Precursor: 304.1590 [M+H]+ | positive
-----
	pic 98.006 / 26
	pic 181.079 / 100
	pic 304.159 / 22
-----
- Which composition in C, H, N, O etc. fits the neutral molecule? C15H21N5S
- Label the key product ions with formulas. 181.079 C9H13N2S+, 98.006 C4H4NS+
- Molecular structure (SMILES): Cc1cnc(N(C)C2CCCN(Cc3cncs3)C2)nc1
- What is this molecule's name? N,5-dimethyl-N-{1-[(1,3-thiazol-5-yl)methyl]piperidin-3-yl}pyrimidin-2-amine
- Instrument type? Orbitrap ID-X
- Which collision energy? NCE 30
